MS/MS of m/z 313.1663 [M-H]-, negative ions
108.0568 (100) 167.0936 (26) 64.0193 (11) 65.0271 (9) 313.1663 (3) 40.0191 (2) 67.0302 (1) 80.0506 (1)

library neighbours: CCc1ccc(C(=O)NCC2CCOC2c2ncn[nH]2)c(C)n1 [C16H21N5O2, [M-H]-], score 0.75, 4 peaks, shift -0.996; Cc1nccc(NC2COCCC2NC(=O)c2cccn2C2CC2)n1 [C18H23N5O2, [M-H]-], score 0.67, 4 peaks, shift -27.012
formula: C17H22N4O2
rdbe: 9
smiles: Cc1nc(C2COCC2NC(=O)Cc2ccc(C)c(C)c2)n[nH]1
instrument: Orbitrap ID-X, MSn scans merged into one pseudo-MS2
collision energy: stepped or merged NCE 20/30/40/60
